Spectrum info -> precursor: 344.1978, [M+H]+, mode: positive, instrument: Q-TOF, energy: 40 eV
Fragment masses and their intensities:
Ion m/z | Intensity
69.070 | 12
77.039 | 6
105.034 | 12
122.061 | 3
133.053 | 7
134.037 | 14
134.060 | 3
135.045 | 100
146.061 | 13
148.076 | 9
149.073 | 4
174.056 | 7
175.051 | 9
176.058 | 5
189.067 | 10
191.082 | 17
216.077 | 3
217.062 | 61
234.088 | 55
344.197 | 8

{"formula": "C19H25N3O3", "smiles": "COc1ccccc1-c1nnc(CC(=O)NC2CC(C)CC(C)C2)o1"}
